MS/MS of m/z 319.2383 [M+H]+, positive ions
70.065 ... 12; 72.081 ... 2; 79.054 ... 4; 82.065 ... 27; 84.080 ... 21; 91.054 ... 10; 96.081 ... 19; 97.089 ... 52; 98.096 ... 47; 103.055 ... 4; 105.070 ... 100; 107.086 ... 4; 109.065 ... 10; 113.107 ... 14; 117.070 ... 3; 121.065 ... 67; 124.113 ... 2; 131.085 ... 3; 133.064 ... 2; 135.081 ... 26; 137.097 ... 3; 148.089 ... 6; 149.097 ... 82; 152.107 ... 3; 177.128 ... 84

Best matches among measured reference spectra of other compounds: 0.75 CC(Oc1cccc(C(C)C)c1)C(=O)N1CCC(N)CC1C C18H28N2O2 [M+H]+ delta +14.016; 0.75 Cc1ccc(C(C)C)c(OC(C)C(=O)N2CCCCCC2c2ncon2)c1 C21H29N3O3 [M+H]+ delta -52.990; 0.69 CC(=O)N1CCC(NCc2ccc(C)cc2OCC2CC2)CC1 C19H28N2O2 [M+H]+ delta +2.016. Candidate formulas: C19H30N2O2 (+0.9 ppm), C16H31FN2O3 (-2.7 ppm), C18H35ClO2 (-4.8 ppm), C12H27FN8O (+5.8 ppm); 10 CHNOPSFCl formulas within 10 ppm. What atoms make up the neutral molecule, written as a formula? C19H30N2O2. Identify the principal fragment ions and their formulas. 177.128 C12H17O+, 149.097 C10H13O+, 135.081 C9H11O+, 121.065 C8H9O+, 105.070 C8H9+, 98.096 C6H12N+, 97.089 C6H11N+, 82.065 C5H8N+. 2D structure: Cc1ccc(C(C)C)c(OC(C)C(=O)N2CCC(N)CC2C)c1. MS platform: Bruker timsTOF Pro 2. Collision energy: 40 eV. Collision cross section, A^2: 181.9.
